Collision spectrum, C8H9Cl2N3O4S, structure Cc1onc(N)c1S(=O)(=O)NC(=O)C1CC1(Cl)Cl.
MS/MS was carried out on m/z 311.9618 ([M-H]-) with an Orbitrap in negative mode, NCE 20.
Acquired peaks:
134.035 (0.03)
161.002 (0.13)
176.013 (0.47)
176.045 (0.03)
200.013 (0.03)
233.974 (0.03)
240.008 (0.06)
275.984 (0.61)
311.961 (1.00)
